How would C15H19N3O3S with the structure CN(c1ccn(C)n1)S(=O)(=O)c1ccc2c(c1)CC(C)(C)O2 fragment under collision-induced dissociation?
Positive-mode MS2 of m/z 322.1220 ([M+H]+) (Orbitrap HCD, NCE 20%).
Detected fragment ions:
strong (>30%): 110.0711 322.1218
medium (5-30%): 111.0789 211.0423
weak (<5%): 148.0881
